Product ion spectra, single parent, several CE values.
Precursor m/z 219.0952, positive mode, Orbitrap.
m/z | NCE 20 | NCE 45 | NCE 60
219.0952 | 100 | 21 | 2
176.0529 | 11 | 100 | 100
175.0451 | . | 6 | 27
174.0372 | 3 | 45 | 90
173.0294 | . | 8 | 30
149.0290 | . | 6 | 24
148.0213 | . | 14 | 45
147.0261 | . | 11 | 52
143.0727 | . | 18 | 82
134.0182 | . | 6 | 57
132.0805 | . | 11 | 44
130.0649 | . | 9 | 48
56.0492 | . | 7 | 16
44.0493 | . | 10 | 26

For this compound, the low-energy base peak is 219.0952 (C12H15N2S+) and the high-energy base peak is 176.0529 (C10H10NS+).
Which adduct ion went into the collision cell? [M+H]+
Interpreted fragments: 176.0529 C10H10NS+, 175.0451 C10H9NS+, 174.0372 C10H8NS+, 173.0294 C10H7NS+, 149.0290 C8H7NS+, 148.0213 C8H6NS+, 147.0261 C9H7S+, 134.0182 C8H6S+
Formula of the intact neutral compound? C12H14N2S
Give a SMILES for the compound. c12cccc(N3CCNCC3)c1ccs2
